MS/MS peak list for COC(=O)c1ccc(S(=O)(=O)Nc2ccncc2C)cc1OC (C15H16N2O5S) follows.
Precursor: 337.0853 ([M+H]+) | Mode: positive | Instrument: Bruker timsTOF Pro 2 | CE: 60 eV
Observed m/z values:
mz | height | assignment
----- | ----- | -----
108.069 | 100.0 | C6H8N2+
80.050 | 64.2 | C5H6N+
81.057 | 24.3 | 
107.060 | 23.7 | C6H7N2+
79.042 | 6.8 | C5H5N+
93.045 | 5.9 | C5H5N2+
